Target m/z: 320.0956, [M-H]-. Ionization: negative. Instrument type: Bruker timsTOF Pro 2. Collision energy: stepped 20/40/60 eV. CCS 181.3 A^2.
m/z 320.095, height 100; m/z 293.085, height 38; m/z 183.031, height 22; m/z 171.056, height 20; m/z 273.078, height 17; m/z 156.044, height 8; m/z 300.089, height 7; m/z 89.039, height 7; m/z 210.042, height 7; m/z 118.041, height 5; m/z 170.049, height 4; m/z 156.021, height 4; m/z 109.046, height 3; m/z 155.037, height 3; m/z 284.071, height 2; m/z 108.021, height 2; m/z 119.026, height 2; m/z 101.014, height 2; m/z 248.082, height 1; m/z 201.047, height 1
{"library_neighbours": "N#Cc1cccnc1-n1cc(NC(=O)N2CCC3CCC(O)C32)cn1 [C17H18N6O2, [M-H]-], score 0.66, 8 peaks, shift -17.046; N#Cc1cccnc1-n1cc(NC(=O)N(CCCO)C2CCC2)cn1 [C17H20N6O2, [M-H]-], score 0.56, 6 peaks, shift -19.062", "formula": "C17H12FN5O", "fragments": "293.085 C16H10FN4O-; 273.078 C16H9N4O-; 183.031 C9H3N4O-", "smiles": "N#Cc1cccnc1-n1cc(NC(=O)c2ccc(C)cc2F)cn1", "name": "N-[1-(3-cyanopyridin-2-yl)-1H-pyrazol-4-yl]-2-fluoro-4-methylbenzamide"}
